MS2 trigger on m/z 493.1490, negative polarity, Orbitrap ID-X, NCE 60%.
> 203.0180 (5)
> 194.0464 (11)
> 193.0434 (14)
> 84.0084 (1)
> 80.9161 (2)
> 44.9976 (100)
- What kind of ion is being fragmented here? [M+HCOO]-
- How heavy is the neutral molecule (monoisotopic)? 448.1504
- Candidate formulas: C19H21FN6O6 (+0.3 ppm), C25H27F3S2 (+0.4 ppm), C17H23F3N6O3S (+0.8 ppm), C22H26ClFN4OS (+1.8 ppm), C19H24ClF3N4O3 (+4.2 ppm); 125 CHNOPSFCl formulas within 5 ppm
- Write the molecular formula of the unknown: C17H23F3N6O3S
- Rings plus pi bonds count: 8
- Which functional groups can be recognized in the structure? sulfonamide, pyrrolidine, trifluoromethyl
- Identify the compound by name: 1-{[3-({[3-(trifluoromethyl)-[1,2,4]triazolo[4,3-b]pyridazin-6-yl]oxy}methyl)pyrrolidin-1-yl]sulfonyl}azepane
- Structure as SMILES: O=S(=O)(N1CCCCCC1)N1CCC(COc2ccc3nnc(C(F)(F)F)n3n2)C1
